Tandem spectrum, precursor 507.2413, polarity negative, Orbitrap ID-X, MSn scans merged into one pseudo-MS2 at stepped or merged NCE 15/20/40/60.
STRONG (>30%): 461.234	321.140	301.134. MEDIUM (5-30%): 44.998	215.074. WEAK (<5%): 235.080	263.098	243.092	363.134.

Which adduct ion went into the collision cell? [M+HCOO]-
Deduce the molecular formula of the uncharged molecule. C27H31FN4O2
What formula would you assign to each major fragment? 461.234 C27H30FN4O2-, 301.134 C20H17N2O-
Identify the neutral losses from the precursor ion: CH2O2 (formic acid from the adduct) to 461.234
RDBE: 14
Connectivity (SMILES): O=C(NCCN1CCCC1)c1cc(-c2ccc(CN3CCOCC3)cc2)nc2ccc(F)cc12
